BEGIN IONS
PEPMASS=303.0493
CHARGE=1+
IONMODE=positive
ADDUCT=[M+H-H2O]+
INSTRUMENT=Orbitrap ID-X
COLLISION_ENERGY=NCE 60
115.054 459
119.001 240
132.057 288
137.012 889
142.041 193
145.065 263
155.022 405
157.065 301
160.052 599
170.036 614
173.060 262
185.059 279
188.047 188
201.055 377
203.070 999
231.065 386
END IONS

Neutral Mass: 320.0532
Candidate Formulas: C9H19ClFN2O3PS (-0.2 ppm), C15H12O8 (-2.0 ppm), C12H18ClN2O2PS (+3.4 ppm), C8H17FN2O6S2 (+4.3 ppm); 44 CHNOPSFCl formulas within 5 ppm
Formula: C15H12O8
Class: Benzene and substituted derivatives / Benzoic acids and derivatives
Name: alternarian acid
Smiles: c1(=O)oc(C(=O)O)cc(C)c1-c1cc(OC)cc(O)c1C(=O)O
Main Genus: Alternaria
